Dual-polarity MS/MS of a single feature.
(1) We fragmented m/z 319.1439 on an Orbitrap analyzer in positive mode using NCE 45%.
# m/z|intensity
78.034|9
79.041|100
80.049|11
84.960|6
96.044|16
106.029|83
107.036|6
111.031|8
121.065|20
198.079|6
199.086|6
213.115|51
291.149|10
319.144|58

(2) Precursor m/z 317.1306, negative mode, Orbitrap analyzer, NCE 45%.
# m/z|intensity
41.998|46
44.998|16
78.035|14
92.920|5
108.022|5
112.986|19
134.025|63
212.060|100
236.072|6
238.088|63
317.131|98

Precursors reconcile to 318.1366 from 319.1439 as [M+H]+, 318.1379 from 317.1306 as [M-H]-.
FORMULA: C20H18N2O2
FRAGMENTS: from the [M+H]+ precursor, 213.115 C14H15NO+, 121.065 C8H9O+, 106.029 C6H4NO+, 80.049 C5H6N+, 79.041 C5H5N+
SMILES: Cc1ccc(Oc2ccc(NC(=O)c3ccncc3)cc2)cc1C
